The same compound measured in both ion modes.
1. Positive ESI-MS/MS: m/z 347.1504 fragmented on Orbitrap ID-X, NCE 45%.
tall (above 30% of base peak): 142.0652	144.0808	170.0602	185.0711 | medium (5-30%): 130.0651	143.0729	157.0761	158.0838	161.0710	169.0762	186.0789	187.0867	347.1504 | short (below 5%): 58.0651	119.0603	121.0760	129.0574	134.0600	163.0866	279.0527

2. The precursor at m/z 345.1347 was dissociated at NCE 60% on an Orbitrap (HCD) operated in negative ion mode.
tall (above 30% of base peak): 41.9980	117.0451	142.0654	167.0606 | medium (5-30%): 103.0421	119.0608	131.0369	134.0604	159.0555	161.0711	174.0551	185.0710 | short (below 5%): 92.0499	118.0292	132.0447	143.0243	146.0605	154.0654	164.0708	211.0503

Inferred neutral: 346.1431 from 347.1504 as [M+H]+; 346.1420 from 345.1347 as [M-H]-
Give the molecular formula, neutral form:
C20H18N4O2
Major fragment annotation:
from the [M+H]+ precursor, 185.0711 C11H9N2O+; 170.0602 C11H8NO+; 144.0808 C10H10N+; 143.0729 C10H9N+; 142.0652 C10H8N+
SMILES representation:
CC(=O)Nc1ccc(C=NNC(=O)c2cc3ccccc3nc2C)cc1
